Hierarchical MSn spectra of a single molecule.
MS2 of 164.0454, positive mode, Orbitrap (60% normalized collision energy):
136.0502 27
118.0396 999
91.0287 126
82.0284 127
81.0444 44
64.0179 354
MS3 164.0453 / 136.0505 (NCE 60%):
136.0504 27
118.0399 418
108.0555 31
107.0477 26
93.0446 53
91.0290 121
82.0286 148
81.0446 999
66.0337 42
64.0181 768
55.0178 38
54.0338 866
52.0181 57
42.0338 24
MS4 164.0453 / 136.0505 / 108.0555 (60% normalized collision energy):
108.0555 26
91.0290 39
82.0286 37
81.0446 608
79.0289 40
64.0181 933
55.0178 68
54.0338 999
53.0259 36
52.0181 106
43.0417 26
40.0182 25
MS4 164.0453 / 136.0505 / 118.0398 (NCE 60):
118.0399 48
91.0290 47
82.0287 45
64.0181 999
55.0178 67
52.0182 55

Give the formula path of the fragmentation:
C7H6N3O2+, minus CO gives C6H6N3O+, minus CO gives C5H6N3+
C7H6N3O2+, minus CO gives C6H6N3O+, minus H2O gives C6H4N3+
Adduct: [M+H]+
Formula: C7H5N3O2
Smiles: O=C(O)c1ncnc2[nH]ccc12
Name: 7H-PYRROLO[2,3-D]PYRIMIDINE-4-CARBOXYLIC ACID
